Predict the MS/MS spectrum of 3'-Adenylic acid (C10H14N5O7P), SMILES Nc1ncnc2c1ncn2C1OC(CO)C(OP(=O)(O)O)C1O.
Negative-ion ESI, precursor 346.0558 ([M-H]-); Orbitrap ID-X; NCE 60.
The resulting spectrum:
strong (>30%): 78.9586 134.0470
medium (5-30%): 96.9693 211.0014
weak (<5%): 107.0359 120.9694
